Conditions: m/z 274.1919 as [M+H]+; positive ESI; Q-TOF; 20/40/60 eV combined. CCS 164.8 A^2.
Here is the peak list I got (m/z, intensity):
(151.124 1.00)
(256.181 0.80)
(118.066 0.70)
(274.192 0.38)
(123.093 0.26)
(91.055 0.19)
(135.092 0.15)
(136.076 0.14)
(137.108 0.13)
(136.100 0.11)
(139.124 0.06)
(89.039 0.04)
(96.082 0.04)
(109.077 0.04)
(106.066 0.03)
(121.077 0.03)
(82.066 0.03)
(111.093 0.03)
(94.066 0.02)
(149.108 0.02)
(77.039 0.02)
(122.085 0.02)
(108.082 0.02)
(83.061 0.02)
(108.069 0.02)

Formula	C16H23N3O
Smiles	CCc1nn(C)c(CC)c1CNc1cccc(CO)c1
